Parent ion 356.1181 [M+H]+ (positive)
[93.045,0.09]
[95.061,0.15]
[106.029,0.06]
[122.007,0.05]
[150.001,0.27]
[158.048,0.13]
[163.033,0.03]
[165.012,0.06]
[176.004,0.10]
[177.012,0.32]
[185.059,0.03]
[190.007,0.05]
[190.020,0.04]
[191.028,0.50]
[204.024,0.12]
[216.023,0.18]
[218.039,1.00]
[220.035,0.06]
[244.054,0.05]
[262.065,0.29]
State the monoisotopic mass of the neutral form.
355.1103
Formula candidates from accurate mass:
C17H17N5O2S (+1.5 ppm), C13H19F2NO8 (+8.3 ppm), C12H15F2N9S (-8.7 ppm); 87 CHNOPSFCl formulas within 10 ppm
Elemental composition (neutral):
C17H17N5O2S
Assign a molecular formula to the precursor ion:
C17H18N5O2S+
Q: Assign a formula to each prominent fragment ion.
262.065 C12H12N3O2S+, 218.039 C10H8N3OS+, 216.023 C10H6N3OS+, 191.028 C9H7N2OS+, 177.012 C8H5N2OS+
Product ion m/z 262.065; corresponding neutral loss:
C5H6N2
Proposed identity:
5-methyl-N-[2-(morpholin-4-yl)-1,3-benzothiazol-6-yl]pyrazine-2-carboxamide
Which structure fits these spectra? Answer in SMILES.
Cc1cnc(C(=O)Nc2ccc3nc(N4CCOCC4)sc3c2)cn1
Instrument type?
Bruker timsTOF Pro 2
Which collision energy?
60 eV
CCS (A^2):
190.5
